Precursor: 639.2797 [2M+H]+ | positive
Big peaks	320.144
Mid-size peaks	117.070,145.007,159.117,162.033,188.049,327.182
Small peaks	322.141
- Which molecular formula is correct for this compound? C16H21N3O2S
- Molecular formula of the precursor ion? C32H43N6O4S2+
- Proposed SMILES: CC1CC(c2ccccc2)C(C)N1S(=O)(=O)c1cn(C)cn1
- What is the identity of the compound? 4-[(2,5-dimethyl-3-phenylpyrrolidin-1-yl)sulfonyl]-1-methyl-1H-imidazole
- Instrument: Bruker timsTOF Pro 2
- CE: stepped 20/40/60 eV
- Collision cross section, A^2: 242.3
